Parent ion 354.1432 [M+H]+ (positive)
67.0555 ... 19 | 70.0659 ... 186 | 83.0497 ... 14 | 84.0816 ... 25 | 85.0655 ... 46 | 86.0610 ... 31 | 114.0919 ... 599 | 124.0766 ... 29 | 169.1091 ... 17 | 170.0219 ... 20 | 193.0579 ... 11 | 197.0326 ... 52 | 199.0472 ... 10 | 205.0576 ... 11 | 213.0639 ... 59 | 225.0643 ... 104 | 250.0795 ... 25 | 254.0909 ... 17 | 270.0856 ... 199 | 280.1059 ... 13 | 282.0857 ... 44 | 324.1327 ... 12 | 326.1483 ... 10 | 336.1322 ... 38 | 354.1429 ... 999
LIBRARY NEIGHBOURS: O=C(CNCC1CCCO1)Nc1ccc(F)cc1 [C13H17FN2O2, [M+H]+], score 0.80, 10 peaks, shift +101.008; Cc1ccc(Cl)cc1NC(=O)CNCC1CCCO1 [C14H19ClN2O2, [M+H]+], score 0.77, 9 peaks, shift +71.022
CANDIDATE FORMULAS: C13H20N7O3P (-1.7 ppm), C17H18F3N3O2 (+2.3 ppm), C15H23N5OS2 (+4.3 ppm), C20H15N7 (-8.4 ppm); 68 CHNOPSFCl formulas within 10 ppm
FORMULA: C17H18F3N3O2
NAME: 4-{[1-(oxan-4-yl)-2-oxopyrrolidin-3-yl]amino}-2-(trifluoromethyl)benzonitrile
SMILES: N#Cc1ccc(NC2CCN(C3CCOCC3)C2=O)cc1C(F)(F)F
INSTRUMENT: Bruker timsTOF Pro 2
COLLISION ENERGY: stepped 20/40/60 eV
CCS: 178.9
